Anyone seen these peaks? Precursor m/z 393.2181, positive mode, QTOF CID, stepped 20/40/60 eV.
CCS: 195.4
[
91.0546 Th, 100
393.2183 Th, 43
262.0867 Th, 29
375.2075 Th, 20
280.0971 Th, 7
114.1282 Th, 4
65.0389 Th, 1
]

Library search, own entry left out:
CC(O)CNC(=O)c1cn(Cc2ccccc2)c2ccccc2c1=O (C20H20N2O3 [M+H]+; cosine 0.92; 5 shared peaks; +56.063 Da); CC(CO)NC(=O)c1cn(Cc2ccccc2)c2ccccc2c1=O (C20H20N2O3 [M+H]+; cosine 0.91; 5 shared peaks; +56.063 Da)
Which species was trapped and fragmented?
[M+H]+
Exact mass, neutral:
392.2100
Neutral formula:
C24H28N2O3
What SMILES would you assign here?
CCC(CC)(CO)CNC(=O)c1cn(Cc2ccccc2)c2ccccc2c1=O
